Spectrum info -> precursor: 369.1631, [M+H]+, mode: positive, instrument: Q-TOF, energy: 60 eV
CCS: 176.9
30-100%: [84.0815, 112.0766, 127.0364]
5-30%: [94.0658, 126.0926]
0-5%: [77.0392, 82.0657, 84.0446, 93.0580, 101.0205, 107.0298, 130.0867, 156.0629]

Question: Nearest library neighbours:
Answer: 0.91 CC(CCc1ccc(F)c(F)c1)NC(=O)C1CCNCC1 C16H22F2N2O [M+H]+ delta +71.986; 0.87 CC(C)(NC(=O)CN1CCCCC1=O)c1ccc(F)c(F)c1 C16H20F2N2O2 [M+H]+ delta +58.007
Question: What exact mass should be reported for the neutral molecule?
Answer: 368.1548
Question: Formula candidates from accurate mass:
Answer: C19H18F2N6 (-0.8 ppm), C18H22F2N2O4 (+2.9 ppm), C20H29ClO2S (-5.0 ppm); 80 CHNOPSFCl formulas within 10 ppm
Question: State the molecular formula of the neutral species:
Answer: C18H22F2N2O4
Question: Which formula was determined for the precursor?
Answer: C18H23F2N2O4+
Question: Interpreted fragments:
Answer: 156.0629 C8H8F2N+; 127.0364 C7H5F2+; 126.0926 C7H12NO+; 112.0766 C6H10NO+; 84.0815 C5H10N+
Question: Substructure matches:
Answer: carboxylic acid; amide; benzene ring; piperidine; aryl fluoride
Question: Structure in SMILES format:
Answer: CC(=O)N1CCC(C(=O)N(CCC(=O)O)Cc2cccc(F)c2F)CC1
